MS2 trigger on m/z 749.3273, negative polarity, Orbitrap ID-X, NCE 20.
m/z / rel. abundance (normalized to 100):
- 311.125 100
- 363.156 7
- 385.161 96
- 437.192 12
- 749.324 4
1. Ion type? [M-H]-
2. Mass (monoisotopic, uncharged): 750.3350
3. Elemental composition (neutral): C37H42N12O6
4. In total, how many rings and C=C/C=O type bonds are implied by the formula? 23
5. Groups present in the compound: amide, alcohol, benzene ring, imidazole, pyrazole
6. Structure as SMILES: O(CCCO)c1cc(C(N)=O)cc2nc(NC(=O)c3cc(C)nn3CC)n(CC=CCn3c(NC(=O)c4cc(C)nn4CC)nc4cc(C(N)=O)ccc43)c12
7. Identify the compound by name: STING agonist-3
